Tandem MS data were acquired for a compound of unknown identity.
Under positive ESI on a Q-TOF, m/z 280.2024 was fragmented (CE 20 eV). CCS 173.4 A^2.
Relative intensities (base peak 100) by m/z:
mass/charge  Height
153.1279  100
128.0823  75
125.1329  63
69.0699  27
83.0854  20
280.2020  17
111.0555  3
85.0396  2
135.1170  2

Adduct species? [M+H]+. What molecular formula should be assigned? C15H25N3O2. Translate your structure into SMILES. Cc1noc(C(C)NC(=O)CC2CCC(C)(C)CC2)n1.
